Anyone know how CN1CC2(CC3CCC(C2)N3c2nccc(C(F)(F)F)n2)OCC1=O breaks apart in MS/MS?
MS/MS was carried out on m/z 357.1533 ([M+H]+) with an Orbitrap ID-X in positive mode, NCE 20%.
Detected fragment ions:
194.117 (43, C11H16NO2+), 268.105 (80, C13H13F3N3+), 357.153 (999, C16H20F3N4O2+)
